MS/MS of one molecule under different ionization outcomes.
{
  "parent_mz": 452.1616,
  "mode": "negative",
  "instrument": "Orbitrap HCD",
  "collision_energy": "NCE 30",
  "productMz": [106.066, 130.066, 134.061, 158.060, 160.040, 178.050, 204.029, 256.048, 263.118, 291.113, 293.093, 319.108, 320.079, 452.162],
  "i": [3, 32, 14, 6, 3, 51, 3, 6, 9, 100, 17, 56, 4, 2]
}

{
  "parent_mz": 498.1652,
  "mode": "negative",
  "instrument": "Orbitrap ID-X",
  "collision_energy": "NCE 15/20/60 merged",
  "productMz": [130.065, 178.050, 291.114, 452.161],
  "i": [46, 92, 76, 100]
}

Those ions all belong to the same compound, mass 453.1689 from 452.1616 as [M-H]-; 453.1670 from 498.1652 as [M+HCOO]-.
formula	C27H23N3O4
fragments	from the [M+HCOO]- precursor, 452.161 C27H22N3O4-; 291.114 C18H15N2O2-; 130.065 C9H8N-
smiles	c12ccccc1N(C(=O)c1ccc3c(c1)C(=O)N(C)C3=O)C(C(=O)Nc1ccccc1C)CC2
